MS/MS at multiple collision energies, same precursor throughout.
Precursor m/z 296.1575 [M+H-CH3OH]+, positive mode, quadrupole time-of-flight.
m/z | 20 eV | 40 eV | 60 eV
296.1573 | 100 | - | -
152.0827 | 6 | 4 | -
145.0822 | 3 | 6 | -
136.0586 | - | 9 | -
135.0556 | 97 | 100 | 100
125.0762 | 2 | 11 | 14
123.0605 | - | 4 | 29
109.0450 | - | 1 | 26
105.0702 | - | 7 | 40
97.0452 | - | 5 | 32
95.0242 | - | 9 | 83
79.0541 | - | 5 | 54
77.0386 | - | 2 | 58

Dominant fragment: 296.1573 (C15H20F2N3O+) at low energy, 135.0556 (C7H7N2O+) at high energy.
1. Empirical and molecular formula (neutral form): C16H23F2N3O2
2. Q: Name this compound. 1-cyclopropyl-N-{[4-(difluoromethyl)-1-methoxycyclohexyl]methyl}-1H-pyrazole-4-carboxamide
3. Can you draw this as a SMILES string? COC1(CNC(=O)c2cnn(C3CC3)c2)CCC(C(F)F)CC1
